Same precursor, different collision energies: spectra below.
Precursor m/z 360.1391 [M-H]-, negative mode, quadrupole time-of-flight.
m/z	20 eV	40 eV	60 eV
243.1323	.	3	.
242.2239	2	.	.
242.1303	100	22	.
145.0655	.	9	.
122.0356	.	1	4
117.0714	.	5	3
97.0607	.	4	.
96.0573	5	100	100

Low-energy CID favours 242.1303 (C14H16N3O-), whereas high-energy CID favours 96.0573 (C4H6N3-).
Formula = C18H23N3O3S
Name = N-[1-(1,1-dioxo-1lambda6-thiolan-3-yl)-3-methyl-1H-pyrazol-5-yl]-3-(3-methylphenyl)propanamide
Smiles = Cc1cccc(CCC(=O)Nc2cc(C)nn2C2CCS(=O)(=O)C2)c1
